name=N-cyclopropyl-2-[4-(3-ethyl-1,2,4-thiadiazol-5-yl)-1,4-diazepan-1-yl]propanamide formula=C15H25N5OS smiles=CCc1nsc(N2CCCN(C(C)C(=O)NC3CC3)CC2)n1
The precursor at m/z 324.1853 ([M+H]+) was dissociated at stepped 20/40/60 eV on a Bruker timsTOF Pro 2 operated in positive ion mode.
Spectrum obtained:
# MAJOR [>30%]
170.0752 / 239.1329 / 324.1855
# MODERATE [5-30%]
84.0807 / 113.0170 / 115.0327 / 127.0326 / 141.0484 / 142.0445 / 156.0590 / 182.0749 / 196.0902
Ion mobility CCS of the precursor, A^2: 171.4
